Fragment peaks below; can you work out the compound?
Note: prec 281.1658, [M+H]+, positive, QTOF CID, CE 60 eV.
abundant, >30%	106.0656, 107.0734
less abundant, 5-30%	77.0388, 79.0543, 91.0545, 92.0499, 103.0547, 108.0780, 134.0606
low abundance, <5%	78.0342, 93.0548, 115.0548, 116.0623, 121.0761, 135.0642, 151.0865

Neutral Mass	280.1576
Fragments	134.0606 C8H8NO+, 107.0734 C7H9N+, 106.0656 C7H8N+, 92.0499 C6H6N+, 77.0388 C6H5+
Diagnostic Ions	77.0388 = phenyl
Formula	C18H20N2O
Smiles	Cc1ccc(CC(=O)NCC2(c3ccccc3)CC2)cn1
Name	2-(6-methylpyridin-3-yl)-N-[(1-phenylcyclopropyl)methyl]acetamide
